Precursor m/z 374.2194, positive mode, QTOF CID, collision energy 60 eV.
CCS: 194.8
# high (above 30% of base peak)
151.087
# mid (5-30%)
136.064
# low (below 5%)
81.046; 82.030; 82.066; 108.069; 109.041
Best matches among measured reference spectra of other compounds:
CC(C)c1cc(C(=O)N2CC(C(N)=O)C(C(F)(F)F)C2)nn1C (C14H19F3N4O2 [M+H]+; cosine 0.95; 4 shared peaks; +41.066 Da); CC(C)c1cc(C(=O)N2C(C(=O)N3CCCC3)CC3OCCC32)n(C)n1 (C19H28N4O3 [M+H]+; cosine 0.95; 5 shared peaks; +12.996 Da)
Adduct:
[M+H]+
Molecular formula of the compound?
C19H27N5O3
Which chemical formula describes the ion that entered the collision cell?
C19H28N5O3+
Functional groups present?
amide; piperidine; pyrazole
Compound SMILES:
CC(C)c1cc(C(=O)N2CCCCC2c2nnc(C3CCCO3)o2)n(C)n1
